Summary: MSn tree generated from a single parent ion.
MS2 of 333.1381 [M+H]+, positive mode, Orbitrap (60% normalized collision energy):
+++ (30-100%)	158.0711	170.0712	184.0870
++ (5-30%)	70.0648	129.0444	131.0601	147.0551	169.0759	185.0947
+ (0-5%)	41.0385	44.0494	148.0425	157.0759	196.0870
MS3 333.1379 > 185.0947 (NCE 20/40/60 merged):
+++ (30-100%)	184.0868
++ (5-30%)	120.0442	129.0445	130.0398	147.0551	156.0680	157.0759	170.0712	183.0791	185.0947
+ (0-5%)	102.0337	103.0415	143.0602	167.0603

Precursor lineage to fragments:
C16H21N4O2S+ -(C5H10NO2S)-> C11H11N3+
Formula:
C16H20N4O2S
Proposed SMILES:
CN(CC1CN(c2cnc3ccccc3n2)C1)S(=O)(=O)C1CC1
